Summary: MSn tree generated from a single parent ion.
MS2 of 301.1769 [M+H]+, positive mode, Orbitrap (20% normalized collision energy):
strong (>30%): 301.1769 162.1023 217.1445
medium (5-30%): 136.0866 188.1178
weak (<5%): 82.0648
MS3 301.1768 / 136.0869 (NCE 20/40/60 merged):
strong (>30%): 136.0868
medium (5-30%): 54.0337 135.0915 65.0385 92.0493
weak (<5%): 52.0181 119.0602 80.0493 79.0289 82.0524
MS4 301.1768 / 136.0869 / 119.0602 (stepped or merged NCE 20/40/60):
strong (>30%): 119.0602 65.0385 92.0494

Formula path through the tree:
C15H21N6O+, minus C8H11N3O gives C7H10N3+, minus H3N gives C7H7N2+
1. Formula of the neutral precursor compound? C15H20N6O
2. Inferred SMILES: Cc1nc(CN2CCN(c3ccc(C4CC4)nn3)CC2)no1
